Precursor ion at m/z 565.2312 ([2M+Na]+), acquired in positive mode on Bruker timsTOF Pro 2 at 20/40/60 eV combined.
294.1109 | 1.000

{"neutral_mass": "271.1208", "formula": "C16H17NO3", "precursor_ion": "C32H34N2NaO6+"}
